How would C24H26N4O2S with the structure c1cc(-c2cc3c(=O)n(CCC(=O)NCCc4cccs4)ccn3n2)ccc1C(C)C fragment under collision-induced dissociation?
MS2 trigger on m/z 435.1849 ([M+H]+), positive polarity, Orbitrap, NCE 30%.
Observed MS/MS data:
{308.1394/1.00 C18H18N3O2+,266.1290/0.07 C16H16N3O+,254.1287/0.98 C15H16N3O+,182.0634/0.20 C9H12NOS+,153.0112/0.04,111.0260/0.28 C6H7S+,72.0441/0.24 C3H6NO+,55.0176/0.08 C3H3O+}
